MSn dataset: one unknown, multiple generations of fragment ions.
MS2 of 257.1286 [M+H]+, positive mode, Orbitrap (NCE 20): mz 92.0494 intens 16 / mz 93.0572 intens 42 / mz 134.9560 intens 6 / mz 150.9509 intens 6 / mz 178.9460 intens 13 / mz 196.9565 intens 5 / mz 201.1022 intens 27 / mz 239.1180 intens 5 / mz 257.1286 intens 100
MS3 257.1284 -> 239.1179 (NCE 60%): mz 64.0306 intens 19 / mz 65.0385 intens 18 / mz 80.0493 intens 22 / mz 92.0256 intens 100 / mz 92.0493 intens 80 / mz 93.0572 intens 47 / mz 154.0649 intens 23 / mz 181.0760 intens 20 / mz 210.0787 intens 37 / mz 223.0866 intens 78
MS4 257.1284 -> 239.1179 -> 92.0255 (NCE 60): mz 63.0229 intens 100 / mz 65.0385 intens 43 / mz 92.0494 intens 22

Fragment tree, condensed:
C15H17N2O2+ -(H2O)-> C15H15N2O+ -(C9H11N2)-> C6H4O+
What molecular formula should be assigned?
C15H16N2O2
Proposed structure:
CCC(=O)Nc1cccc(OCc2cccnc2)c1
